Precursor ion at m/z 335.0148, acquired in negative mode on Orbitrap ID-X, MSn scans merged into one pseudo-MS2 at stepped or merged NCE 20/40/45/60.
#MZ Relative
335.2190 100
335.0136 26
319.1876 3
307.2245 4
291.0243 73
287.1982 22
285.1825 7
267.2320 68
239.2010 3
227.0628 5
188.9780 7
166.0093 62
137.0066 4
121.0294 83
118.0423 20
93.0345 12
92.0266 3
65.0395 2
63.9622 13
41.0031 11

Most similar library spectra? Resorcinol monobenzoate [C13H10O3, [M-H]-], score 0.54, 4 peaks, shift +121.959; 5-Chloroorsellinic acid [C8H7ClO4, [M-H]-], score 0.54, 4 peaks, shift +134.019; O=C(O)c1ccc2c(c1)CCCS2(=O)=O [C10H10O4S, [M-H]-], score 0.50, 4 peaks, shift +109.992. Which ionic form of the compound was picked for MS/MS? [M-H]-. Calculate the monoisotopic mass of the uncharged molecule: 336.0223. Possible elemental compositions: C16H13ClO4S (-0.7 ppm), C14H9FN2O5S (+1.4 ppm), C9H12F4N2O3S2 (-1.4 ppm), C9H10ClFN6O3S (+3.9 ppm), C19H6F2O4 (-4.0 ppm); 56 CHNOPSFCl formulas within 5 ppm. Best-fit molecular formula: C16H13ClO4S. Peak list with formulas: 291.0243 C15H12ClO2S-; 166.0093 C8H6O2S-; 121.0294 C7H5O2-. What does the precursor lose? CO2 (carbon dioxide) to 291.0243. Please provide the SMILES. c1cc(C=CS(=O)(=O)Cc2ccc(Cl)cc2)ccc1C(=O)O. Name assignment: Recilisib.
